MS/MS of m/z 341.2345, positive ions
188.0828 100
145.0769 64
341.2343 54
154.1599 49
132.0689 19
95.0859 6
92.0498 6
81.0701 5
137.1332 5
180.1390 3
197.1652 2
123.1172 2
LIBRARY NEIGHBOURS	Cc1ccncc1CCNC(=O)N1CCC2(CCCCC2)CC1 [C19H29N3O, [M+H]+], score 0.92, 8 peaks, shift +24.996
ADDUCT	[M+H]+
NEUTRAL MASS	340.2263
FORMULA	C20H28N4O
GROUPS	urea; benzene ring; pyrrolidine; imidazole
SMILES	CC1(C)CC2CC(C)(CN2C(=O)NCCc2nc3ccccc3[nH]2)C1
INSTRUMENT	Bruker timsTOF Pro 2
COLLISION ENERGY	20/40/60 eV combined
CCS	186.2
